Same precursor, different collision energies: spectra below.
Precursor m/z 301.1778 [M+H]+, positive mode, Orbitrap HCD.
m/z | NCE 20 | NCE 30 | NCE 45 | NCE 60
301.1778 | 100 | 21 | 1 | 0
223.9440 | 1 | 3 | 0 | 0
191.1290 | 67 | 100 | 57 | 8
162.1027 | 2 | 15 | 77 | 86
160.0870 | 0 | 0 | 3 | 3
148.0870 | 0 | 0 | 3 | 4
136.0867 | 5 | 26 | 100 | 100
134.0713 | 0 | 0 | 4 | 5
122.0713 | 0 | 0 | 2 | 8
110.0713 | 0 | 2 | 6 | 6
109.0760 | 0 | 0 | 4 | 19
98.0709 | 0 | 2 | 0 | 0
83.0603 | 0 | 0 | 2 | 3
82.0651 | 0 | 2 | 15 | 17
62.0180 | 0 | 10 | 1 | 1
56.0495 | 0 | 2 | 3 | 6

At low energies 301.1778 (C15H21N6O+) dominates the spectrum; 136.0867 (C7H10N3+) does so at high energies.
Q: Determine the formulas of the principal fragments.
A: 191.1290 C10H15N4+; 162.1027 C9H12N3+; 136.0867 C7H10N3+; 82.0651 C5H8N+
Q: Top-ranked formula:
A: C15H20N6O
Q: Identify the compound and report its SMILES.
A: Cc1cc(N2CCN(Cc3nnc(C4CC4)o3)CC2)ncn1
